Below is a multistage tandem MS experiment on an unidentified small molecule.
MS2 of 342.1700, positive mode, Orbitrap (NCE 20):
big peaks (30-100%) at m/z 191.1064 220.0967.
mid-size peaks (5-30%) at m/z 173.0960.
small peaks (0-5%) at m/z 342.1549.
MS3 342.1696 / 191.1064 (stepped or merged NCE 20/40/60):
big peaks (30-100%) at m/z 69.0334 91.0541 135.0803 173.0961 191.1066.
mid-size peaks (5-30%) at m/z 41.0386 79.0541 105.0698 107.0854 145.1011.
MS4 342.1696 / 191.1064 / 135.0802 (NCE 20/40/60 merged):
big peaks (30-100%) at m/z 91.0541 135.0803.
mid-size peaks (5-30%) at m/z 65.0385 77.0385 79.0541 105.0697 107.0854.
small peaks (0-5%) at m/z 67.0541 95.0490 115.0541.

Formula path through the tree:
C20H24NO4+, minus C8H9NO2 gives C12H15O2+, minus C3H4O gives C9H11O+
Adduct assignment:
[M+H]+
Formula:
C20H23NO4
In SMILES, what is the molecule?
COC(=O)c1cccc(NC(=O)CCCOc2ccc(C)cc2C)c1
